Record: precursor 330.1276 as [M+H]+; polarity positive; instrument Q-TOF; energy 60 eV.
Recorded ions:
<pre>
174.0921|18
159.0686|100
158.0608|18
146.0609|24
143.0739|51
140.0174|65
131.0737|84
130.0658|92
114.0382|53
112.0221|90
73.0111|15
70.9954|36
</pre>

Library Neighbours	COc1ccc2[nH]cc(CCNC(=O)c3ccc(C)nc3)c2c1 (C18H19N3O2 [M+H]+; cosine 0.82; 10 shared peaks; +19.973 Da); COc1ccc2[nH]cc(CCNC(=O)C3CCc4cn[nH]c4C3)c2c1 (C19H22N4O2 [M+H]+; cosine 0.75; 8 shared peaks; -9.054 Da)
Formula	C17H19N3O2S
Class	Organoheterocyclic compounds > Indoles and derivatives
Smiles	COc1ccc2[nH]cc(CCNC(=O)c3sc(C)nc3C)c2c1
Name	N-[2-(5-methoxy-1H-indol-3-yl)ethyl]-2,4-dimethyl-1,3-thiazole-5-carboxamide
